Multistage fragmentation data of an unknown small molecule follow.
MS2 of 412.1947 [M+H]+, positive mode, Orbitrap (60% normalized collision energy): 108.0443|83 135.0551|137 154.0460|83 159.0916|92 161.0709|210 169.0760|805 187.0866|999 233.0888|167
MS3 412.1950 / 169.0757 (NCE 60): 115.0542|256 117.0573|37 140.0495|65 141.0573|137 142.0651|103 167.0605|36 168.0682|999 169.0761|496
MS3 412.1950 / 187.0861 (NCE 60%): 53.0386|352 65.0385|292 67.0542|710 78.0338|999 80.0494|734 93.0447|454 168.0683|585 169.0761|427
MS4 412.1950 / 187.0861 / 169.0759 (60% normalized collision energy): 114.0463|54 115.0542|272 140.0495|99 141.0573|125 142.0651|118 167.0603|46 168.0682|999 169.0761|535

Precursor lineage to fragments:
C22H24F2N5O+, minus C11H15F2N3O gives C11H9N2+
C22H24F2N5O+, minus C11H13F2N3 gives C11H11N2O+, minus H2O gives C11H9N2+
Question: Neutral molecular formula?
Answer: C22H23F2N5O
Question: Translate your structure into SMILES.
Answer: CN(C)C(=O)c1cccnc1N1CCC(c2ncc(-c3ccc(F)c(F)c3)[nH]2)CC1
